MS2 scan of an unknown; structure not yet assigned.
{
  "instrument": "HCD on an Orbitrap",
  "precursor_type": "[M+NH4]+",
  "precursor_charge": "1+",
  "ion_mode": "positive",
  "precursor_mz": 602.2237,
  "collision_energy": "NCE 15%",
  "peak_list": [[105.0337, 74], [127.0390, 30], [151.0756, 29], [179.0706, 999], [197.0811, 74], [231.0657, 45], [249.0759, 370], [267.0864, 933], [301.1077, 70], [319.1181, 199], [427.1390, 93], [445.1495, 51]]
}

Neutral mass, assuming [M+NH4]+: 602.2237 - 18.0338 = 584.1899 Da.
Candidate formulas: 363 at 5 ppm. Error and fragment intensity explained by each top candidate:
C26H29ClN8O6 0.0 ppm, 100%
C23H32N6O10S -0.3 ppm, 100%
C25H29N8O7P +0.3 ppm, 100%
C30H32O12 +0.9 ppm, 100%
Tied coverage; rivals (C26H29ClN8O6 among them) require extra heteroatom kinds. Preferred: C30H32O12, +0.9 ppm, RDBE 15.
Fragment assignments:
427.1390 C23H23O8+, loss of C7H13NO4
319.1181 C17H19O6+, loss of C13H17NO6
267.0864 C13H15O6+, loss of C17H21NO6
249.0759 C13H13O5+, loss of C17H23NO7
197.0811 C10H13O4+, loss of C20H23NO8
179.0706 C10H11O3+, loss of C20H25NO9
105.0337 C7H5O+, loss of C23H31NO11; benzoyl
Candidate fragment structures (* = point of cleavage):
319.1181 *OC12CC3C4(O)CC1(C)OC(O4)C32COC(=O)c1ccccc1
267.0864 *C1OC(COC(=O)c2ccccc2)C(O)C(O)C1O
The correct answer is Benzoylpaeoniflorin, C30H32O12, SMILES CC12CC3(O)OC(O1)C1(COC(=O)c4ccccc4)C3CC21OC1OC(COC(=O)c2ccccc2)C(O)C(O)C1O.
Is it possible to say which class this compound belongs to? Lipids and lipid-like molecules > Prenol lipids > Terpene glycosides
